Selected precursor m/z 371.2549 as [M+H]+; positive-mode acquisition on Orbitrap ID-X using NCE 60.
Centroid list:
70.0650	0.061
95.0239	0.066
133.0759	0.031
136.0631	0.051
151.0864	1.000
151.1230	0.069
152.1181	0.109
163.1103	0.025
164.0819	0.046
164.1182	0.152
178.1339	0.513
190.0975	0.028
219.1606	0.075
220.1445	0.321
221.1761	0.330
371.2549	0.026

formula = C20H30N6O
smiles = CC(C)c1nc(C)cc(N2CCN(C(=O)c3cn[nH]c3C(C)(C)C)CC2)n1
